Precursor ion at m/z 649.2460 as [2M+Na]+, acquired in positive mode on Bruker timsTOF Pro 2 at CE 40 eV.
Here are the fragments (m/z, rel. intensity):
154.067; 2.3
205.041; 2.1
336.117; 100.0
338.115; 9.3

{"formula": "C14H23N3OS2", "groups": "urea, thioether, thiazole", "smiles": "CSC1CCC(NC(=O)NCc2csc(C(C)C)n2)C1", "name": "3-[3-(methylsulfanyl)cyclopentyl]-1-{[2-(propan-2-yl)-1,3-thiazol-4-yl]methyl}urea"}
